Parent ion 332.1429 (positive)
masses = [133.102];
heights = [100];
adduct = [M+H]+
neutral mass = 331.1354
candidate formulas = C8H23FN7O2PS (+0.2 ppm), C17H21N3O2S (+0.5 ppm), C14H22ClF4NO (+9.1 ppm); 53 CHNOPSFCl formulas within 10 ppm
formula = C17H21N3O2S
fragments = 133.102 C10H13+
rdbe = 9
smiles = Cc1cc(C)c(CSc2nnc(CN3CCCC3=O)o2)c(C)c1
instrument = Bruker timsTOF Pro 2
collision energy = 20 eV
ccs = 183.4
